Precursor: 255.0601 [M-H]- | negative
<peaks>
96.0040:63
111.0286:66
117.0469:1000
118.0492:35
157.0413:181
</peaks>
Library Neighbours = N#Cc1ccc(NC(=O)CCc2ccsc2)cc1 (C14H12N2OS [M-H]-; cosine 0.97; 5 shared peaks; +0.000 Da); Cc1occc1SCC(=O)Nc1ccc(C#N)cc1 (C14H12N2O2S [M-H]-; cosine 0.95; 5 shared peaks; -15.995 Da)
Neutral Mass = 256.0670
Formula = C14H12N2OS
Smiles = N#Cc1ccccc1NC(=O)CCc1ccsc1
Name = N-(2-cyanophenyl)-3-(thiophen-3-yl)propanamide
Instrument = Bruker timsTOF Pro 2
Collision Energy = 40 eV
Ccs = 160.2
